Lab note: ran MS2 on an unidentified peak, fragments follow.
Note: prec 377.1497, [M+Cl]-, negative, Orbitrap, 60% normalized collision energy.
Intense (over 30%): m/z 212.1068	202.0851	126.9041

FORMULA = C17H22N6O2
RDBE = 10
SMILES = O=C(CC1CCCC1)Nc1ccc(-n2nnc(C(=O)N(C)C)n2)cc1
